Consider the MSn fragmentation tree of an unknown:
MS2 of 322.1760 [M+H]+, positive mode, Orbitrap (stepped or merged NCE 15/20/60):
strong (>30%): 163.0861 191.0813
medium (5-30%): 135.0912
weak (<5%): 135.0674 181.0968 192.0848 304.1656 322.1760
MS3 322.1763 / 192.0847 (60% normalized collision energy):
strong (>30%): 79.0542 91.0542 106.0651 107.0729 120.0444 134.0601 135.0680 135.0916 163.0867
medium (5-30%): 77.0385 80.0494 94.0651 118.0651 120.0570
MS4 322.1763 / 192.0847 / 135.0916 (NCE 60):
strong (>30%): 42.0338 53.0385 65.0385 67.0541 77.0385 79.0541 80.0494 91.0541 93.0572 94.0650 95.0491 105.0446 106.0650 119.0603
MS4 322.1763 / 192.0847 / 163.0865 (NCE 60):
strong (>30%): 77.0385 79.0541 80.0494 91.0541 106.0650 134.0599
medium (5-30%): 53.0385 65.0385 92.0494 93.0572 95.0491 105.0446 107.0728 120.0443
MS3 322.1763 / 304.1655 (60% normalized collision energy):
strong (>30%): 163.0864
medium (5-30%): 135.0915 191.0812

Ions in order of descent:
C16H24N3O4+, minus H2O gives C16H22N3O3+
formula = C16H23N3O4
smiles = CC(C)CC(NC(=O)Cn1nc2c(cc1=O)CCCC2)C(=O)O
